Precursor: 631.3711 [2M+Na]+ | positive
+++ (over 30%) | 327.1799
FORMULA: C16H24N4O2
INSTRUMENT: Bruker timsTOF Pro 2
COLLISION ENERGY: 20 eV
CCS: 257.1
